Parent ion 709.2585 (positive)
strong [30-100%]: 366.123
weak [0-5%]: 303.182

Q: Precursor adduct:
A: [2M+Na]+
Q: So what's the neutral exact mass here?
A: 343.1332
Q: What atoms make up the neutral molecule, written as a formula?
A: C18H18FN3O3
Q: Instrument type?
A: Bruker timsTOF Pro 2
Q: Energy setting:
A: 20 eV
Q: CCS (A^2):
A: 253.9
